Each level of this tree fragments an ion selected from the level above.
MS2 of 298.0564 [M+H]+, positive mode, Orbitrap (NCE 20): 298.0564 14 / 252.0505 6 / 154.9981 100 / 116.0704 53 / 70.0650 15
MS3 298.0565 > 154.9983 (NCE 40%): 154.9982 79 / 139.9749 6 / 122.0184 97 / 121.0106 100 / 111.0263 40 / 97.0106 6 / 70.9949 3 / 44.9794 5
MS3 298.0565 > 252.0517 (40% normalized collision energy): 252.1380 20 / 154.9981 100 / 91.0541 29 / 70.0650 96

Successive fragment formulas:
C13H16NO3S2+ -(C6H9NO3)-> C7H7S2+
C13H16NO3S2+ -(CH2O2)-> C12H14NOS2+
- What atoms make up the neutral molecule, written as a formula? C13H15NO3S2
- Structure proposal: O=C(O)C1CCCN1C(=O)C1SCCc2sccc21
